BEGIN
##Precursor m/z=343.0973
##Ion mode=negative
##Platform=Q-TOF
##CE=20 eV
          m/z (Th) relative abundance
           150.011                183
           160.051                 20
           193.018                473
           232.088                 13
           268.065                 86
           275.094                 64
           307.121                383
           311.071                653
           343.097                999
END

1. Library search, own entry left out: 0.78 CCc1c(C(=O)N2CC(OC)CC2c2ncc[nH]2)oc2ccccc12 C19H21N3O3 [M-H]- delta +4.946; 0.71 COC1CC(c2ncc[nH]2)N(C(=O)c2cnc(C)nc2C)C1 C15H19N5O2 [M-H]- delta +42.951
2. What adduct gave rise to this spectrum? [M-H]-
3. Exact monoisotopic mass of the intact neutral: 344.1040
4. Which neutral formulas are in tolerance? C17H17ClN4O2 (+1.7 ppm), C12H22F2N2O3S2 (+1.7 ppm), C16H17N4O3P (+2.2 ppm), C17H25ClOS2 (+3.0 ppm), C9H18F2N6O4S (-9.5 ppm); 91 CHNOPSFCl formulas within 10 ppm
5. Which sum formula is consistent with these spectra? C17H17ClN4O2
6. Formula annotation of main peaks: 311.071 C16H12ClN4O-, 307.121 C17H15N4O2-, 193.018 C9H6ClN2O-
7. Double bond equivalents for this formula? 11
8. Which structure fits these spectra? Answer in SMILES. COC1CC(c2ncc[nH]2)N(C(=O)c2[nH]c3ccccc3c2Cl)C1
